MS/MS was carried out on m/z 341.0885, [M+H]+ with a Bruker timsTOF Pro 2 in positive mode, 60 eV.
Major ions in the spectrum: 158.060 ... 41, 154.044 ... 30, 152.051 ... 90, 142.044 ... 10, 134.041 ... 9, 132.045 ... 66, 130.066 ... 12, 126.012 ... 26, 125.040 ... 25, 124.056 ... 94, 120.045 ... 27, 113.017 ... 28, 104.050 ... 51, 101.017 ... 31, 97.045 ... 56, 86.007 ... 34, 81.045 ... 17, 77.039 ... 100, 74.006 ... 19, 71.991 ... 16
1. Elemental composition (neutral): C14H14F2N4O2S
2. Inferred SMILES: Cc1nsc(NC2CCN(c3ccccc3OC(F)F)C2=O)n1
